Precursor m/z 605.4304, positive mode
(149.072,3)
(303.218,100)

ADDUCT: [2M+H]+
FORMULA: C17H26N4O
FRAGMENTS: 303.218 C17H27N4O+, 149.072 C8H9N2O+
SMILES: O=C(C1CCCc2nccn21)N1CCN(C2CCCC2)CC1
INSTRUMENT: Bruker timsTOF Pro 2
COLLISION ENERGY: 60 eV
CCS: 276.1
